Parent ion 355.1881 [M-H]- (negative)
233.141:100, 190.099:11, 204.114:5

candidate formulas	C18H24N6O2 (-2.0 ppm), C15H33FN2O2S2 (-3.9 ppm), C19H33O2PS (+4.2 ppm), C22H28O4 (-9.5 ppm); 48 CHNOPSFCl formulas within 10 ppm
formula	C18H24N6O2
precursor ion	C18H23N6O2-
name	1-{3-[6-hydroxy-2-(pyrrolidin-1-yl)pyrimidin-4-yl]pyrrolidin-1-yl}-2-(5-methyl-1H-pyrazol-1-yl)ethan-1-one
smiles	Cc1ccnn1CC(=O)N1CCC(c2cc(O)nc(N3CCCC3)n2)C1
instrument	Bruker timsTOF Pro 2
collision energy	40 eV
ccs	271.9
